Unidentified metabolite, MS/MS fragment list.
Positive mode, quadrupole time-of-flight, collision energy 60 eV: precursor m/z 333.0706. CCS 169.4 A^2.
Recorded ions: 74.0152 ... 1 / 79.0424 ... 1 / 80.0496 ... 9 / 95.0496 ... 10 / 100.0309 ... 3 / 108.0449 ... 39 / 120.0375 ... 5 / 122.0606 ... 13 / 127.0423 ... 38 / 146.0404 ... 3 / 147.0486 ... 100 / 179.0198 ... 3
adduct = [M+H]+
formula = C16H13FN2O3S
smiles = COc1ccc(NS(=O)(=O)c2ccc(F)c3ncccc23)cc1
